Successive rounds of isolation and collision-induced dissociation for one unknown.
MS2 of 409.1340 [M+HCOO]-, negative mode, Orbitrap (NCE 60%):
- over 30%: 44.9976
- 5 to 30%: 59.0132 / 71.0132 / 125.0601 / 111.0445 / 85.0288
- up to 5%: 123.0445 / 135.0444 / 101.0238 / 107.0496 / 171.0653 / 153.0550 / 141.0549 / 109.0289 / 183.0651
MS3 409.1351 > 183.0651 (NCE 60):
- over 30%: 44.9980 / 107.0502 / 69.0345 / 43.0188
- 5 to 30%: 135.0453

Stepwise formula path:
C16H25O12- -(C7H14O8)-> C9H11O4-
Formula: C15H24O10
Smiles: OCC1OC(OC2OCCC3C(O)C4OC4(CO)C23)C(O)C(O)C1O
Name: Dihydrocatalpol
